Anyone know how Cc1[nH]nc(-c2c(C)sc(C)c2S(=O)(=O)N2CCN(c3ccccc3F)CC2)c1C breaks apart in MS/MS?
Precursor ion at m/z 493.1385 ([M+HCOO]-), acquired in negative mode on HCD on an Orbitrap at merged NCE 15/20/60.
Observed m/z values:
S [over 30%]: 205.0793 447.1331 [C21H24FN4O2S2-] 44.9976. M [5 to 30%]: 110.0405 [C6H5FN-] 219.0586 179.0981 212.1183 203.0645 310.0677.
